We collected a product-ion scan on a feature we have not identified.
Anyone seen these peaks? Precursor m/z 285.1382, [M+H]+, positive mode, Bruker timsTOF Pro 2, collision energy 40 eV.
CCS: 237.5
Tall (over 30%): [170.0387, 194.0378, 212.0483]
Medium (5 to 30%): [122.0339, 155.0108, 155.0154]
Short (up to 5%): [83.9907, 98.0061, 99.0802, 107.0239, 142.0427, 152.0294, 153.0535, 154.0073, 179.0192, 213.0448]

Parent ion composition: C12H21N4O2S+. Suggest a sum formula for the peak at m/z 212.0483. C8H10N3O2S+. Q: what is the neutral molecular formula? C12H20N4O2S. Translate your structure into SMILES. CSc1nn(C)c(NC(=O)CC(C)(C)C)c1C(N)=O. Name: 5-(3,3-dimethylbutanamido)-1-methyl-3-(methylsulfanyl)-1H-pyrazole-4-carboxamide.
